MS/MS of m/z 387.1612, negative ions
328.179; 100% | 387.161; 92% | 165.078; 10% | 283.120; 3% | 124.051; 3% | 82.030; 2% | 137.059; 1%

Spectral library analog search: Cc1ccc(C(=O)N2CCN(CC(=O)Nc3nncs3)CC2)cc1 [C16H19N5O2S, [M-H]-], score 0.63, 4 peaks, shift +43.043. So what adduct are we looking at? [M-H]-. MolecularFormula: C18H24N6O2S. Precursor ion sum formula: C18H23N6O2S-. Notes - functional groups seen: amide; tertiary amine; benzene ring; piperazine. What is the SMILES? CN(C)Cc1ccccc1C(=O)N1CCN(CC(=O)Nc2nncs2)CC1. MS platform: Bruker timsTOF Pro 2. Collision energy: stepped 20/40/60 eV. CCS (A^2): 191.0.
